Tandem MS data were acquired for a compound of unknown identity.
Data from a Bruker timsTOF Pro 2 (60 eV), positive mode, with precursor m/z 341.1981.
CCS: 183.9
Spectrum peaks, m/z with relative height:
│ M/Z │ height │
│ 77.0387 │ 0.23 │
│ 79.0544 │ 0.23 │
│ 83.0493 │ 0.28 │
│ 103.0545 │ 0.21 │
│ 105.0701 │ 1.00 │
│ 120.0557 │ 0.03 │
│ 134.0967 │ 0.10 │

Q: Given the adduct [M+H]+, what is the neutral mass? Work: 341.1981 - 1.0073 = 340.1908 Da.
37 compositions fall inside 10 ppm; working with C19H24N4O2 (+2.6 ppm; RDBE 10).
Annotated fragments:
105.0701 C8H9+, loss of C11H16N4O2
103.0545 C8H7+, loss of C11H18N4O2
83.0493 C5H7O+, loss of C14H18N4O
79.0544 C6H7+, loss of C13H18N4O2
77.0387 C6H5+, loss of C13H20N4O2; phenyl
Substructures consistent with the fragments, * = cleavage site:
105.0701 *CCc1ccccc1
103.0545 *CCc1ccccc1
83.0493 *C(=O)C1CC1C
79.0544 *c1ccccc1
Verdict: CC1CC1C(=O)NCCC(=O)Nc1ccnn1CCc1ccccc1 (formula C19H24N4O2).
